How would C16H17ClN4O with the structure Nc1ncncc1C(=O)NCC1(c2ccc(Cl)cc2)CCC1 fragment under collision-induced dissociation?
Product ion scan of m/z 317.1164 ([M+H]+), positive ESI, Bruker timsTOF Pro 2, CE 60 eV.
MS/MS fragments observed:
mass | Abund | Annotation
----- | ----- | -----
68.0131 | 0.072 | 
89.0387 | 0.113 | C7H5+
94.0406 | 0.108 | C4H4N3+
95.0246 | 0.399 | 
95.0480 | 0.157 | C6H7O+
115.0547 | 0.362 | C9H7+
116.0622 | 0.425 | C9H8+
121.0514 | 0.251 | C5H5N4+
122.0353 | 0.323 | C5H4N3O+
125.0161 | 1.000 | C7H6Cl+
151.0316 | 0.083 | C9H8Cl+
168.0575 | 0.114 | C9H11ClN+
